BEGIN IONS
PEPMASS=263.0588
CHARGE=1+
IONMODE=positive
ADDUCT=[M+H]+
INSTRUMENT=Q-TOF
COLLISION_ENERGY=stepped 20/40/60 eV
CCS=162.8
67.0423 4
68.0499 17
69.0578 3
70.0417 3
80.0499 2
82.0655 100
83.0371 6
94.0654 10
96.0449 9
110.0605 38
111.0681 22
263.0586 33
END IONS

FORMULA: C13H11ClN2O2
SMILES: c1cc(C#N)cc(Cl)c1OCc1c(C)noc1C
